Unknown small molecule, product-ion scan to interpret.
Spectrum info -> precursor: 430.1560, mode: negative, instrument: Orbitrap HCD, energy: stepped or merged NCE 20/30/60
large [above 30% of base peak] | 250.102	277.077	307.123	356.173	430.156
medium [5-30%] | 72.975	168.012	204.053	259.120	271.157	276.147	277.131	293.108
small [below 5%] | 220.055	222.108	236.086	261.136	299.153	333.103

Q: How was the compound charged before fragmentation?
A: [M-H]-
Q: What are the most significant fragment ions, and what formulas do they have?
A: 333.103 C15H17N4O3S-, 307.123 C14H19N4O2S-, 293.108 C13H17N4O2S-, 261.136 C13H17N4O2-, 259.120 C13H15N4O2-, 168.012 C7H6NO2S-, 72.975 C2HOS-
Q: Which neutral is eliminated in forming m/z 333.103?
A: C5H7NO
Q: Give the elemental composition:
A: C20H25N5O4S
Q: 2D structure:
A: Cn1c(=O)c2c(SCC(=O)NCc3ccco3)nc(CC(C)(C)C)nc2n(C)c1=O
